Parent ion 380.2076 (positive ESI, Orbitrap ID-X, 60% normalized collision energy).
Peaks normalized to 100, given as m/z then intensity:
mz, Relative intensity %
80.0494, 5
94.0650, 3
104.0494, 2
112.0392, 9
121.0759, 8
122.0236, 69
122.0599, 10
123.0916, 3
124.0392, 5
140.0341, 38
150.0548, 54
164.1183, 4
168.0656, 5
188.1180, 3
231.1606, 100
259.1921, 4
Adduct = [M+H]+
Formula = C21H25N5O2
Groups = amide; aniline nitrogen; pyridine; pyrrolidine
Smiles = C1C2CN(c3ccc(C4CC4)nn3)CC2CN1C(=O)c1cccnc1OCC
